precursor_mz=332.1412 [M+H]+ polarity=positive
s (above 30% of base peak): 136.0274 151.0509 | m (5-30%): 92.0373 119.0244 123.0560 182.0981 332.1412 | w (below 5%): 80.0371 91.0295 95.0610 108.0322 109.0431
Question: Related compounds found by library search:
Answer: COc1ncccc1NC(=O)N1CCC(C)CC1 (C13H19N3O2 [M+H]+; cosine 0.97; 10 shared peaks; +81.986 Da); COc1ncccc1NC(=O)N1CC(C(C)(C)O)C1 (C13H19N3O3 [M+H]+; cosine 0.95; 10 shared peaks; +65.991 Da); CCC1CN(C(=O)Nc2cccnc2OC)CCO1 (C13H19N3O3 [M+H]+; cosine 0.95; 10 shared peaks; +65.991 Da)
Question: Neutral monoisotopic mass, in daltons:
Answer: 331.1332
Question: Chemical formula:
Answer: C17H18FN3O3
Question: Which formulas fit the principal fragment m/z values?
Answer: 182.0981 C10H13FNO+, 119.0244 C6H3N2O+, 92.0373 C5H4N2+
Question: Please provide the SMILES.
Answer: COc1ncccc1NC(=O)N1CCOC(c2ccc(F)cc2)C1
Question: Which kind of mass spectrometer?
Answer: Bruker timsTOF Pro 2
Question: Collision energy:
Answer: 20/40/60 eV combined
Question: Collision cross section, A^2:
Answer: 183.3
